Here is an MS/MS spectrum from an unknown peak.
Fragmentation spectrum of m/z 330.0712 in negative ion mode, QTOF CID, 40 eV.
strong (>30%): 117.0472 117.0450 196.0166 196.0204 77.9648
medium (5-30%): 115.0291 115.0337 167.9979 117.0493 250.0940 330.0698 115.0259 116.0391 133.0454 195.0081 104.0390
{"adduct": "[M-H]-", "formula": "C16H14FN3O2S", "smiles": "N#Cc1cc(S(N)(=O)=O)ccc1NC1CCc2c(F)cccc21", "name": "3-cyano-4-[(4-fluoro-2,3-dihydro-1H-inden-1-yl)amino]benzene-1-sulfonamide"}
